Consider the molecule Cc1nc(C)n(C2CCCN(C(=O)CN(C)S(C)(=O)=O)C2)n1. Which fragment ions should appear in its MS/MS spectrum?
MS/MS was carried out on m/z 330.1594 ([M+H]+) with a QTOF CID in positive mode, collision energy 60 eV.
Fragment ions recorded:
153.104	3 [C8H13N2O+]
124.054	3
124.024	6
122.028	56 [C3H8NO2S+]
112.076	19 [C6H10NO+]
110.058	2 [C6H8NO+]
98.072	25 [C4H8N3+]
96.082	4 [C6H10N+]
84.081	100 [C5H10N+]
78.985	10 [CH3O2S+]
68.050	5 [C4H6N+]
Collision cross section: 165.8
